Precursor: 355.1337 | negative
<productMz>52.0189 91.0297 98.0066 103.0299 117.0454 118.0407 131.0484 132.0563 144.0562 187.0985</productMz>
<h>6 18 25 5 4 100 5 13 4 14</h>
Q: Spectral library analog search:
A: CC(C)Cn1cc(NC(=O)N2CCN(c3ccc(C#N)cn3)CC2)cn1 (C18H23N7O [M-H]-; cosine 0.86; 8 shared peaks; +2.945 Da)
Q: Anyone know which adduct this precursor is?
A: [M-H]-
Q: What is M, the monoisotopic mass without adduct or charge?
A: 356.1419
Q: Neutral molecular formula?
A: C17H20N6OS
Q: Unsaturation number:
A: 11
Q: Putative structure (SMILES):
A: Cc1csc(C(C)NC(=O)N2CCN(c3ccc(C#N)cn3)CC2)n1
Q: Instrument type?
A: Orbitrap ID-X
Q: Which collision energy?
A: NCE 60
